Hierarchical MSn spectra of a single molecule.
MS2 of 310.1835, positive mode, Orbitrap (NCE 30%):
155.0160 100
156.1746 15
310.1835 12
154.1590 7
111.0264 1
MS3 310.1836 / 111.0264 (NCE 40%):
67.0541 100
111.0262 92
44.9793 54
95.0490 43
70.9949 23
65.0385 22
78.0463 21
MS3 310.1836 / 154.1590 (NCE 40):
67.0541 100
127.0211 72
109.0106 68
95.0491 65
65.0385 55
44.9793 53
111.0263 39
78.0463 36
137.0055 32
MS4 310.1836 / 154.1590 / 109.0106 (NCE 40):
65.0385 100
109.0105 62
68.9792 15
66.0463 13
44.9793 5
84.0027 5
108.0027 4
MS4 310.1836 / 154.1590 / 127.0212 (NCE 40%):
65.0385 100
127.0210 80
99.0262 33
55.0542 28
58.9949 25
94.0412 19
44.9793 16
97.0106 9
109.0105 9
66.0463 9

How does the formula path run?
C17H28NO2S+, minus C11H21NO2 gives C6H7S+
C17H28NO2S+, minus C7H8O2S gives C10H20N+
{"adduct": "[M+H]+", "formula": "C17H27NO2S", "smiles": "Cc1sc(C(=O)O)cc1CN1CCCC(C(C)(C)C)CC1"}
